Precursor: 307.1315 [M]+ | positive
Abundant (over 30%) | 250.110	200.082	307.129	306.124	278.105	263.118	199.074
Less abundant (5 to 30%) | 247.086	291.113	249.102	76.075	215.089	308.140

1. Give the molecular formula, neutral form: C18H17N3O2
2. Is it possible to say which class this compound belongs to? Benzodiazepines
3. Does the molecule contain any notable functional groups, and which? lactam; methoxy; aniline nitrogen; benzene ring
4. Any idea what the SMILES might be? COc1ccc(C2Nc3ccccc3NC3=C2C(=O)NC3)cc1
5. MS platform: Orbitrap ID-X
6. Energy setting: NCE 20
